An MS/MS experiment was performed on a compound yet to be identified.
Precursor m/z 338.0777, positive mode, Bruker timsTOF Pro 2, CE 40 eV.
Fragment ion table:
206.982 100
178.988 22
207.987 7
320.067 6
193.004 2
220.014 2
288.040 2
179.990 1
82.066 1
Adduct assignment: [M+H]+
State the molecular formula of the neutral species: C14H15ClF3NO3
Best-matching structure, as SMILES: COC1CC(CO)N(C(=O)c2cc(Cl)cc(C(F)(F)F)c2)C1
